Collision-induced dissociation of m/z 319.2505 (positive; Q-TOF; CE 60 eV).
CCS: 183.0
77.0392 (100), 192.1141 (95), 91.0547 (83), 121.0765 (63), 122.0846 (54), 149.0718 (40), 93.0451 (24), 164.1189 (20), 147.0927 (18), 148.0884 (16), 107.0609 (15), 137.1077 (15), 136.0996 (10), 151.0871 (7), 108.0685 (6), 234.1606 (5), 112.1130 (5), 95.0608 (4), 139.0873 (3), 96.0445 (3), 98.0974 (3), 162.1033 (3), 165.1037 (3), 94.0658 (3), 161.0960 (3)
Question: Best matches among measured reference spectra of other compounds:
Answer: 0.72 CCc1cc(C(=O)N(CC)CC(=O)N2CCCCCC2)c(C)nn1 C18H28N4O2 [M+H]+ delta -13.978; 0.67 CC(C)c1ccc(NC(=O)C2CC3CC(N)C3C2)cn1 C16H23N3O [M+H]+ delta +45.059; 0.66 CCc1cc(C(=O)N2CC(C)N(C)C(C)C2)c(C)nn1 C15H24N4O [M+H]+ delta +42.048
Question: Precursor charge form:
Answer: [M+H]+
Question: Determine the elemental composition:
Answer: C18H30N4O
Question: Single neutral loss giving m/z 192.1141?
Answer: C8H17N
Question: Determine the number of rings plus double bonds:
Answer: 6
Question: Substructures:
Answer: amide; tertiary amine; piperidine
Question: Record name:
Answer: 6-ethyl-3-methyl-N-[2-(piperidin-1-yl)ethyl]-N-propylpyridazine-4-carboxamide
Question: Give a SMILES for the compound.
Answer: CCCN(CCN1CCCCC1)C(=O)c1cc(CC)nnc1C
